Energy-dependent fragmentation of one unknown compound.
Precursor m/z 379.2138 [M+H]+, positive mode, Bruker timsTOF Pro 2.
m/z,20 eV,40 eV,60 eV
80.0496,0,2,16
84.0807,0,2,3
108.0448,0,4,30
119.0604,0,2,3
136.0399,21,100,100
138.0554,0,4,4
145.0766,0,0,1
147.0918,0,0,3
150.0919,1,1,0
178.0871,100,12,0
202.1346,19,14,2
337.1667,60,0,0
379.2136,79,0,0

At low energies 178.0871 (C10H12NO2+) dominates the spectrum; 136.0399 (C7H6NO2+) does so at high energies.
fragments	337.1667 C19H21N4O2+; 202.1346 C12H16N3+; 178.0871 C10H12NO2+; 136.0399 C7H6NO2+; 108.0448 C6H6NO+; 80.0496 C5H6N+
formula	C22H26N4O2
smiles	[nH]1cc(C2CCN(C(=O)c3ccc(C)nc3OCCC)CC2)c2cccnc12
